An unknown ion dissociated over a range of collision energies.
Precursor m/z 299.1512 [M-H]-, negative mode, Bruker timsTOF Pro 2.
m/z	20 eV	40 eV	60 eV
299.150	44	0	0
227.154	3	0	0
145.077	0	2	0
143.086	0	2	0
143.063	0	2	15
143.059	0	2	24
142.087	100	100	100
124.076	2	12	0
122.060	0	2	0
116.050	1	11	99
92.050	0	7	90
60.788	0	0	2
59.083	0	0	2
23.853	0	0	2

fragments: 143.063 C9H7N2-, 142.087 C7H12NO2-, 124.076 C7H10NO-
formula: C16H20N4O2
smiles: O=C(O)CCC1CCCN1Cc1cn(-c2ccccc2)nn1
